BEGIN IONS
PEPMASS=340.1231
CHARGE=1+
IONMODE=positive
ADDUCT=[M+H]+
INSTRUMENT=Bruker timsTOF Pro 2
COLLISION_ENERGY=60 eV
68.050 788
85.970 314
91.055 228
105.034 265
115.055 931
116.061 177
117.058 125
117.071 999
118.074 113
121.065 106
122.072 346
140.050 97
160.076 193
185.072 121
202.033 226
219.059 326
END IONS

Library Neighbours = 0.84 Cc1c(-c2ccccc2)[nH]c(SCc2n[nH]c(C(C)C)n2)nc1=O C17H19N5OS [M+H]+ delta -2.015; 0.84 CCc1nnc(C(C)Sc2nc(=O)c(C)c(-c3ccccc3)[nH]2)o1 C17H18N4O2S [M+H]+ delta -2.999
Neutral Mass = 339.1154
Formula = C17H17N5OS
Precursor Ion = C17H18N5OS+
Fragments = 219.059 C11H11N2OS+, 202.033 C11H8NOS+, 185.072 C11H9N2O+, 122.072 C6H8N3+
Smiles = Cc1c(-c2ccccc2)[nH]c(SCc2nc(C3CC3)n[nH]2)nc1=O
